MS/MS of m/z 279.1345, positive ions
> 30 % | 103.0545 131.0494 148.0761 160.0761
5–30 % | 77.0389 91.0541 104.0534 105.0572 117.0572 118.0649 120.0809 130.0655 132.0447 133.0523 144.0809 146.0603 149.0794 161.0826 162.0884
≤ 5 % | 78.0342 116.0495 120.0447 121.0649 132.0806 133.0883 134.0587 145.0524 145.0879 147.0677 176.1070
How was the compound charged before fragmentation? [M+H]+. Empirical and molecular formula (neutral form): C14H18N2O4. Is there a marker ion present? 91.0541 = benzyl/tropylium; 77.0389 = phenyl. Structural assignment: COc1cccc2c1N(CC(=O)NCC(=O)O)CCC2. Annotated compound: 2-[2-(8-methoxy-1,2,3,4-tetrahydroquinolin-1-yl)acetamido]acetic acid. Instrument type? Bruker timsTOF Pro 2. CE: 60 eV. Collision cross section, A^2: 162.5.
